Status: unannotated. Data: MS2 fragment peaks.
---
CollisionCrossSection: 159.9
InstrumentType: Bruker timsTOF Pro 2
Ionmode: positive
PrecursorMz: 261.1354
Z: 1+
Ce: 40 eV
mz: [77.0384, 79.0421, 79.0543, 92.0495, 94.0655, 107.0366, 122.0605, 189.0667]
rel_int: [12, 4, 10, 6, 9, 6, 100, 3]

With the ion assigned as [M+H]+, the free molecule has mass 261.1354 - 1.0073 = 260.1281.
formula_candidates=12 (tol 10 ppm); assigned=C13H16N4O2; error=+3.1 ppm; rdbe=8
The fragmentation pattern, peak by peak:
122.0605 C7H8NO+, loss of C6H9N3O
94.0655 C6H8N+, loss of C7H9N3O2
92.0495 C6H6N+, loss of C7H11N3O2
79.0421 C5H5N+, loss of C8H12N3O2
77.0384 C6H5+, loss of C7H12N4O2
ID: CCOc1cc(NCc2cccc(OC)n2)ncn1  FORMULA: C13H16N4O2
